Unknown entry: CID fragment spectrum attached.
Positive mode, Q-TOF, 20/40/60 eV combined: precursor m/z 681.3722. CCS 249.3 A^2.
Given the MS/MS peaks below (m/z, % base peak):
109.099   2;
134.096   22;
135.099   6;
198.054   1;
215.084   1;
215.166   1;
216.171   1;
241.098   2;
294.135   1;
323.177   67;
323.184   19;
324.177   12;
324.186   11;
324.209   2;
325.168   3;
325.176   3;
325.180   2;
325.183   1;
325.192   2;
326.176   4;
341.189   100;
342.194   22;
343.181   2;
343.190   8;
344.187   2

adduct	[2M+H]+
formula	C17H28N2O3S
smiles	CC(NCc1ccc(S(=O)(=O)N(C)C)cc1)C1(O)CCCCC1
